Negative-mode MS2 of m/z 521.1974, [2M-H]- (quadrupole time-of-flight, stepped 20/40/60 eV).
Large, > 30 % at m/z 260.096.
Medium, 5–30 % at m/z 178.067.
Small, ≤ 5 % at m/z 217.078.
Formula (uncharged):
C12H12FN5O
Contained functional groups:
amide; benzene ring; aryl fluoride
What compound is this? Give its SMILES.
O=C(NCc1nnn[nH]1)C1CC1c1ccc(F)cc1
Can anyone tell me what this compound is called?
(1R,2R)-2-(4-fluorophenyl)-N-[(1H-1,2,3,4-tetrazol-5-yl)methyl]cyclopropane-1-carboxamide
